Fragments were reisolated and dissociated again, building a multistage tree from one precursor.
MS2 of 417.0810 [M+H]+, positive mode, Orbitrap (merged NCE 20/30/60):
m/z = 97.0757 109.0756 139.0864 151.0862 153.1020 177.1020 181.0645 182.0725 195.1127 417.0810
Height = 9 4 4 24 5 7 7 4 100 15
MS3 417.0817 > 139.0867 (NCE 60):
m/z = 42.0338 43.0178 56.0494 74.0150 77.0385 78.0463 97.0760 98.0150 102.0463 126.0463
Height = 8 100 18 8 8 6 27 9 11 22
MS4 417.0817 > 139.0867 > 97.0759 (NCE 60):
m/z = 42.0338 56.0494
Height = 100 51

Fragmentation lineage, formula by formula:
C20H22BrN2O3+ -(C13H11BrO2)-> C7H11N2O+ -(C2H2O)-> C5H9N2+
Assigned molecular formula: C20H21BrN2O3
Deduced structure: CC(=O)c1c(C)nn(CC(O)COc2ccc3cc(Br)ccc3c2)c1C
